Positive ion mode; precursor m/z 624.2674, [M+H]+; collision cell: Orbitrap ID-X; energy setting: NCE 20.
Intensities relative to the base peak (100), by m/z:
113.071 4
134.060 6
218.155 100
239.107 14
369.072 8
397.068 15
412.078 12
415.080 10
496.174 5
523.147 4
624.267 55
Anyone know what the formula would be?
C32H41N5O4S2
Inferred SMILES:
COc1cc(C)c(Sc2cnc(NC(=O)c3ccc(CNC(C)C(C)(C)C)cc3)s2)cc1C(=O)N1CCN(C(C)=O)CC1
